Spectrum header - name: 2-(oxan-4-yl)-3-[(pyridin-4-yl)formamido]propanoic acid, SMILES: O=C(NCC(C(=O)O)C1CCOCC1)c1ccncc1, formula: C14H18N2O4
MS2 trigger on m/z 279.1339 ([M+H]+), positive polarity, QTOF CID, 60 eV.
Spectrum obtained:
135.056 <14> 120.045 <4> 107.037 <9> 79.042 <100> 78.035 <4>
